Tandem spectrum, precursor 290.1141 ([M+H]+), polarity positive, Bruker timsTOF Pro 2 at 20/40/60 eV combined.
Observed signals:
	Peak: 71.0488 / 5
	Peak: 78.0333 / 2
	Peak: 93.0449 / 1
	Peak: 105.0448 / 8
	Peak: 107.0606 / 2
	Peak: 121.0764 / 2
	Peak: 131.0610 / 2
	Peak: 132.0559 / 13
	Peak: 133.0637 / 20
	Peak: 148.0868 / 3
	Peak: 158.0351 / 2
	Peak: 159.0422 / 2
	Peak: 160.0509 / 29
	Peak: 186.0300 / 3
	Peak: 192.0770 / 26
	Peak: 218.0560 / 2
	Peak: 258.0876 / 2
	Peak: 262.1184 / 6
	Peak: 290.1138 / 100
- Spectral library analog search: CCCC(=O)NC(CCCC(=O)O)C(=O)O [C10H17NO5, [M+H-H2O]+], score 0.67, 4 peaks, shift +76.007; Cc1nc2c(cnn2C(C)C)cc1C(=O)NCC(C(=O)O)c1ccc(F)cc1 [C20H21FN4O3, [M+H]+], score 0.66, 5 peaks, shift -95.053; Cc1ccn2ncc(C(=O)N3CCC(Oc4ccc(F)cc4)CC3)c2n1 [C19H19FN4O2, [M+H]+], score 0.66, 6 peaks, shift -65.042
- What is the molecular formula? C14H15N3O4
- Structural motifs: ester, amide, methoxy, pyridine, pyrazole
- Deduced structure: n1cc(C(=O)OC)c2cc(NC(=O)C3CCCO3)ccn12
